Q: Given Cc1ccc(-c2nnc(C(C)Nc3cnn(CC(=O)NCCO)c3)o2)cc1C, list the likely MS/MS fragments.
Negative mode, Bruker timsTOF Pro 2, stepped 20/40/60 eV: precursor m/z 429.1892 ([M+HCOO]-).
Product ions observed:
- STRONG (> 30 %): 173.0717 [C10H9N2O-] 209.1047 [C9H13N4O2-] 383.1839 [C19H23N6O3-]
- WEAK (≤ 5 %): 86.0248 [C3H4NO2-]
CCS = 200.9
